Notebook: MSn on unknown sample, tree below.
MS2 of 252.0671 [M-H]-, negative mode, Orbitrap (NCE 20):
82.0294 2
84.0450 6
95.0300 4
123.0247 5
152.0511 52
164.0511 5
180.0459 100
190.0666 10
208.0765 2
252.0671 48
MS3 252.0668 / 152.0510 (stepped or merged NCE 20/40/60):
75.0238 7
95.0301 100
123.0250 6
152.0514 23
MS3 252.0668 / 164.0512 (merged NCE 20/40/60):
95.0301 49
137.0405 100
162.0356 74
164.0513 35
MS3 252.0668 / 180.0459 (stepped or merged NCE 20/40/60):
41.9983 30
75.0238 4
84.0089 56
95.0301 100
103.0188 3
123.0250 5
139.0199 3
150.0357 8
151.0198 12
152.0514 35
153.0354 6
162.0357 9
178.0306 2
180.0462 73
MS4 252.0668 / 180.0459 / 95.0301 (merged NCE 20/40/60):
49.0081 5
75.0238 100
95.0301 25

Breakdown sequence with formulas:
C12H11FNO4-, minus CH5FO4 gives C11H6N-
C12H11FNO4-, minus C3H4O3 gives C9H7FNO-
C12H11FNO4-, minus FH5O3 gives C12H6NO-
Anyone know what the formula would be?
C12H12FNO4
Inferred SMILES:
O=C(O)C1CC(O)CN1C(=O)c1ccc(F)cc1
